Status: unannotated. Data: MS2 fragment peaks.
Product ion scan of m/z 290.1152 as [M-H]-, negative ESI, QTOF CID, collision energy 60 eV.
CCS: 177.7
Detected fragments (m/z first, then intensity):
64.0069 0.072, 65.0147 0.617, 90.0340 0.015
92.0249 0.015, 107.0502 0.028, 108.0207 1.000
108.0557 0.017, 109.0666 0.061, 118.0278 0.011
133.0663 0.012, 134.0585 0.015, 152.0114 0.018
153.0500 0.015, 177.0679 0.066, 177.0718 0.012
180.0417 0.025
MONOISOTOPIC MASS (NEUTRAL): 291.1219
Based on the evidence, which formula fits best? C14H17N3O4
Compound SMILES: CCOC(=O)c1cc(NC(=O)c2oc(CC)cc2C)[nH]n1
Proposed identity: ethyl 5-(5-ethyl-3-methylfuran-2-amido)-1H-pyrazole-3-carboxylate
